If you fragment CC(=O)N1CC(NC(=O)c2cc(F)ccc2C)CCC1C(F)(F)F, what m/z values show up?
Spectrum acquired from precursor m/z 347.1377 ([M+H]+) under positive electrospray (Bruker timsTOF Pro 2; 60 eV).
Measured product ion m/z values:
DOMINANT (>30%): 109.045 [C7H6F+]. INTERMEDIATE (5-30%): 70.064 [C4H8N+] 83.029 98.019 98.061 [C5H8NO+] 129.058 [C6H8FNO+] 137.040 [C8H6FO+] 137.052 152.069 [C6H9F3N+]. MINOR (<5%): 69.034 [C4H5O+] 89.037 [C7H5+] 107.086 122.073 147.119 165.069.
